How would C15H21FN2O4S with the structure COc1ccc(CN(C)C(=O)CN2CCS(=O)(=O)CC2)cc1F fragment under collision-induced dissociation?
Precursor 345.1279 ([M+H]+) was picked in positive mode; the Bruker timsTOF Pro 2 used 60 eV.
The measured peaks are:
mz: 77.0399, int: 17
mz: 91.0551, int: 5
mz: 96.0378, int: 10 "C6H5F+"
mz: 105.0344, int: 18
mz: 109.0457, int: 8 "C7H6F+"
mz: 124.0328, int: 7 "C7H5FO+"
mz: 139.0560, int: 100 "C8H8FO+"
mz: 148.0433, int: 10 "C5H10NO2S+"
